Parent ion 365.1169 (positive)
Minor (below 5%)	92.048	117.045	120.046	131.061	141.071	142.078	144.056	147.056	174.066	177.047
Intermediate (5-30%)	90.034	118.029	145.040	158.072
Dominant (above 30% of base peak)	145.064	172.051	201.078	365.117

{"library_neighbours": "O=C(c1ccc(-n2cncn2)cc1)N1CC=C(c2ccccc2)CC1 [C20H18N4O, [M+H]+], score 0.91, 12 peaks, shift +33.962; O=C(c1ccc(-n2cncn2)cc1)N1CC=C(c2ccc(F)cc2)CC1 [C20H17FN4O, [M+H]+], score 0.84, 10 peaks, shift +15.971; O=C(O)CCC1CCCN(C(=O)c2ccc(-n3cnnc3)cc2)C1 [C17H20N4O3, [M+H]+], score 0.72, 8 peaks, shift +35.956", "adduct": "[M+H]+", "formula": "C20H17ClN4O", "fragments": "201.078 C10H9N4O+, 172.051 C9H6N3O+, 145.064 C10H9O+", "rdbe": "14", "groups": "amide; benzene ring; aryl chloride", "smiles": "O=C(c1ccc(-n2cncn2)cc1)N1CC=C(c2cccc(Cl)c2)CC1", "instrument": "Bruker timsTOF Pro 2", "collision_energy": "stepped 20/40/60 eV", "ccs": "207.9"}
